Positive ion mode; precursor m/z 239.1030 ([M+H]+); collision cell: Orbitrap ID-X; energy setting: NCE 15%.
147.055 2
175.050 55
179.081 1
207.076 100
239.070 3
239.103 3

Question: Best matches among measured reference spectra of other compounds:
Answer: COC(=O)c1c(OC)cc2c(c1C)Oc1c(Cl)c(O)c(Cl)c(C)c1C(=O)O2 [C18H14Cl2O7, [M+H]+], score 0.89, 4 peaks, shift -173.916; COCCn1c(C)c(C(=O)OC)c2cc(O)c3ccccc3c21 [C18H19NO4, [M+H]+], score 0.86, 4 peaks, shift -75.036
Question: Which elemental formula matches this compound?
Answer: C11H14N2O4
Question: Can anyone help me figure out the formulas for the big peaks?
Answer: 207.076 C10H11N2O3+, 175.050 C9H7N2O2+
Question: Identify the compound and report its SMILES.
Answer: COC(=O)Nc1ccc(C)c(NC(=O)OC)c1
Question: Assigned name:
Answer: Obtucarbamate A
